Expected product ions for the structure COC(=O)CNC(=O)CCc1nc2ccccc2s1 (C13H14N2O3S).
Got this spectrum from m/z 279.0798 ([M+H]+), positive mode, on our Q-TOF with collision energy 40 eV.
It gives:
ProductMz	rel. int.	ion
109.012	19
148.022	90	C8H6NS+
162.038	100	C9H8NS+
190.033	46	C10H8NOS+
Collision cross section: 162.2
